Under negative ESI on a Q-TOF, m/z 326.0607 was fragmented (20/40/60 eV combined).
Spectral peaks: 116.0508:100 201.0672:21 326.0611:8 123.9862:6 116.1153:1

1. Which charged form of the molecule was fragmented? [M-H]-
2. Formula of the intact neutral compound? C16H13N3O3S
3. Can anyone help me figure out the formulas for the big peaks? 201.0672 C11H9N2O2-; 123.9862 C5H2NOS-
4. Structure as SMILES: COC(=O)c1cc(C(=O)Nc2ccsc2)n(-c2ccccc2)n1
